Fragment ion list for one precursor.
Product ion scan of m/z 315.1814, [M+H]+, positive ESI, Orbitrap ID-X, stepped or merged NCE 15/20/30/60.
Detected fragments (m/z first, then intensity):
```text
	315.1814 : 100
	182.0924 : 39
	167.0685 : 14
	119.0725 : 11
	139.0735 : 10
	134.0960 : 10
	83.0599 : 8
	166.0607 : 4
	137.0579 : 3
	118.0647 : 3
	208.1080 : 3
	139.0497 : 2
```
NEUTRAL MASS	314.1743
PRECURSOR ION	C17H23N4O2+
FRAGMENTS	182.0924 C8H12N3O2+; 167.0685 C7H9N3O2+; 119.0725 C8H9N+
FORMULA	C17H22N4O2
RDBE	9
GROUPS	methoxy; aniline nitrogen; benzene ring; piperazine; pyrimidine
SMILES	COc1cc(OC)nc(N2CCN(c3cccc(C)c3)CC2)n1
